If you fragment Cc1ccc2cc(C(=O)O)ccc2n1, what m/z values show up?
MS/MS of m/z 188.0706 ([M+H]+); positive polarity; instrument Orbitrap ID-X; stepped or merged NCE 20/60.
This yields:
77.0383 4, 95.0489 6, 103.0539 8, 115.0539 6, 128.0492 9, 142.0650 11, 143.0728 13, 144.0806 19, 146.0598 3, 188.0705 100
